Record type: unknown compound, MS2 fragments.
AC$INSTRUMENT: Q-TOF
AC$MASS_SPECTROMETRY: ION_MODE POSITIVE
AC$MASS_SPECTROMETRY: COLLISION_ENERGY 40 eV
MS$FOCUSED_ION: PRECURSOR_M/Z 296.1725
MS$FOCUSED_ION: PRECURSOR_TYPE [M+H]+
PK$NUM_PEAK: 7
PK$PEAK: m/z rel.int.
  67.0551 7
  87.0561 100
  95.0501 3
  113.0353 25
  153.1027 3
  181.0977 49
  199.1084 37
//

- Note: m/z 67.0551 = C5H7+
- Loss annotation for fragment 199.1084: C4H7N3
- Suggest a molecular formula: C13H21N5O3
- What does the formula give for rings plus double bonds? 6
- Functional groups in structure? carboxylic acid, urea
- SMILES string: CCc1nncn1CCNC(=O)NC1CCC(C(=O)O)C1
